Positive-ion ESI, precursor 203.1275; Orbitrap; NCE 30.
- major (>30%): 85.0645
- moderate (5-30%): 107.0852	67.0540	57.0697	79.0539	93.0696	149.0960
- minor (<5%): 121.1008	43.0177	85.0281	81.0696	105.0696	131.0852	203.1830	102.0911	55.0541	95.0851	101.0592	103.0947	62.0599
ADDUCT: [M+H]+
FORMULA: C10H18O4
SMILES: CC(O)CCC(O)CC1CCC(=O)O1
